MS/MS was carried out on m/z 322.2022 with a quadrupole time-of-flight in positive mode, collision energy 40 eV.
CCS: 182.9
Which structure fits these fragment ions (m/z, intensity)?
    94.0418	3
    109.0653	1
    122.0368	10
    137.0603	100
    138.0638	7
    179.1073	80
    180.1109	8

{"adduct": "[M+H]+", "neutral_mass": "321.1940", "precursor_ion": "C18H28NO4+", "formula": "C18H27NO4", "groups": "methoxy, tertiary amine, benzene ring, morpholine", "smiles": "CCCOc1cc(CN2CCOC3(CCOC3)C2)ccc1OC"}
